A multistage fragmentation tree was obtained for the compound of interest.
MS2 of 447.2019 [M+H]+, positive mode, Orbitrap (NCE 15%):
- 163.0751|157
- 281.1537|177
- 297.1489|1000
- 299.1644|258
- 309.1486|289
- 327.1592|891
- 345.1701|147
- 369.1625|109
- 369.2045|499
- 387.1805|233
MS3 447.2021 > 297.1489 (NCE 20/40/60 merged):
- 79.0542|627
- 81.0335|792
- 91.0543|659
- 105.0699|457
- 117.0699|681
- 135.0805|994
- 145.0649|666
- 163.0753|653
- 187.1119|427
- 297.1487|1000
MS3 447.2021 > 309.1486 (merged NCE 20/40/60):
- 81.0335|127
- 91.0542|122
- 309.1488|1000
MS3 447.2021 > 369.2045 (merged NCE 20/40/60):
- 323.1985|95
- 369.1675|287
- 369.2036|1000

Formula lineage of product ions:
C24H31O8+ -(C5H10O5)-> C19H21O3+
C24H31O8+ -(C4H10O5)-> C20H21O3+
C24H31O8+ -(CH2O4)-> C23H29O4+
formula	C24H30O8
np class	Terpenoids / Diterpenoids / Colensane and Clerodane diterpenoids
name	Gnaphalidin
smiles	CC(=O)OCC12C(=O)CC(C)C3(CC(c4ccoc4)OC3OC(C)=O)C1CCCC21CO1
